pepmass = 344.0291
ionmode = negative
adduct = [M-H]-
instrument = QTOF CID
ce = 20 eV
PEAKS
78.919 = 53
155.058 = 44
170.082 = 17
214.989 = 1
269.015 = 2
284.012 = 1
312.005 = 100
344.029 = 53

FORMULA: C14H17BrFNO3
GROUPS: ester, amide, methoxy, benzene ring, aryl fluoride, aryl bromide
SMILES: c1cc(F)cc(Br)c1C(=O)NC(C(=O)OC)C(C)CC
